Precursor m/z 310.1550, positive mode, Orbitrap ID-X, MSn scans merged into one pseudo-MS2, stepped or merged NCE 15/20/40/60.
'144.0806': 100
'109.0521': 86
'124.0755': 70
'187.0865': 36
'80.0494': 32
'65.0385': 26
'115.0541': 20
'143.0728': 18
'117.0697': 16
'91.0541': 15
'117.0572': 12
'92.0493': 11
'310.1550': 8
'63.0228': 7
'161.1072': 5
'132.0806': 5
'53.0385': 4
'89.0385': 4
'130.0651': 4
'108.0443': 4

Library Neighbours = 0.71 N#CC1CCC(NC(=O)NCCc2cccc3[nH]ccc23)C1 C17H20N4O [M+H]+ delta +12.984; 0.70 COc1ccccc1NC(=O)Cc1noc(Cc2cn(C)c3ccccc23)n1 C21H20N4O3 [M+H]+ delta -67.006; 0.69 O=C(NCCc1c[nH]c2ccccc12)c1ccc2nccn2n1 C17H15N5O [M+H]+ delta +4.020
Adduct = [M+H]+
Neutral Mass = 309.1477
Formula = C18H19N3O2
Precursor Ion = C18H20N3O2+
Class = Benzenoids / Benzene and substituted derivatives
Groups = methoxy, urea, benzene ring, indole
Smiles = COc1ccccc1NC(=O)NCCc1c[nH]c2ccccc12
